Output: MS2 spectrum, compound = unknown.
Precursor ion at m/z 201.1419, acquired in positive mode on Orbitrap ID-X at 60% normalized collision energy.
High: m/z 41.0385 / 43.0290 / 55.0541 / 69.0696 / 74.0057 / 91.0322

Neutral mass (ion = [M+H]+): 201.1419 - 1.0073 = 200.1346 Da.
Within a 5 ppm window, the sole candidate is C10H20N2S (error -0.5 ppm, RDBE 2).
Fragment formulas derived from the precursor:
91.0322 C2H7N2S+, loss of C8H14
74.0057 C2H4NS+, loss of C8H17N
69.0696 C5H9+, loss of C5H12N2S
55.0541 C4H7+, loss of C6H14N2S
43.0290 CH3N2+, loss of C9H18S
Product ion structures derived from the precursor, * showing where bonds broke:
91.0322 *N=C(N*)SC
74.0057 *N=C(*)SC
The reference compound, CSC1=NC(C)(C)CCC(C)(C)N1, has the formula C10H20N2S.
